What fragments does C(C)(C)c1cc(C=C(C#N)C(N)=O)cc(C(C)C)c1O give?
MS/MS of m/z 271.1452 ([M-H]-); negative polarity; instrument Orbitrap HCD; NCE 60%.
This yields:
LARGE (>30%) at m/z 65.998 [C3NO-], 255.113 [C15H15N2O2-], 177.128 [C12H17O-], 228.138 [C15H18NO-].
MEDIUM (5-30%) at m/z 212.108 [C14H14NO-], 41.998 [CNO-].
